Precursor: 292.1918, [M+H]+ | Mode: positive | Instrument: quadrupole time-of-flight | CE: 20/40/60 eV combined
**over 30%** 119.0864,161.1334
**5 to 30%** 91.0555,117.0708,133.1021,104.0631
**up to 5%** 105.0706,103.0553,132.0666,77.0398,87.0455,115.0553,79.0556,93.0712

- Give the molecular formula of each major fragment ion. 161.1334 C12H17+; 133.1021 C10H13+; 119.0864 C9H11+; 117.0708 C9H9+; 91.0555 C7H7+
- Precursor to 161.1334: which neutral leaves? C5H9NO3
- Indicative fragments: 91.0555 = benzyl/tropylium, 77.0398 = phenyl
- Neutral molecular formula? C17H25NO3
- Number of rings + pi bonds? 6
- Compound: N-[1-(4-ethylphenyl)-2-methylpropyl]-1,4-dioxane-2-carboxamide
- 2D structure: CCc1ccc(C(NC(=O)C2COCCO2)C(C)C)cc1
